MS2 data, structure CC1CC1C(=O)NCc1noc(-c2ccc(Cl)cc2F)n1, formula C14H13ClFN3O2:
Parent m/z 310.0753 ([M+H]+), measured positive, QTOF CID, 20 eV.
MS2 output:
310.076 141
292.065 82
228.034 114
156.986 22
83.050 999
